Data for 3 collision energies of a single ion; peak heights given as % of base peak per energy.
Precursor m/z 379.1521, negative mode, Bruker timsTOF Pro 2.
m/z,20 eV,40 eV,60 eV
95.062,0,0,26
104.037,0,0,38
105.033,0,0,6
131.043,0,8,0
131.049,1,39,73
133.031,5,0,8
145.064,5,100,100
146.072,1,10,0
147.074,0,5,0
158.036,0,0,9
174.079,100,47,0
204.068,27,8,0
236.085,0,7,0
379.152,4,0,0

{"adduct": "[M-H]-", "fragments": "204.068 C11H10NO3-; 174.079 C8H8N5-", "formula": "C19H20N6O3", "smiles": "n1nnc(C)n1-c1cccc(NC(=O)c2ccccc2OCC(=O)N(C)C)c1"}
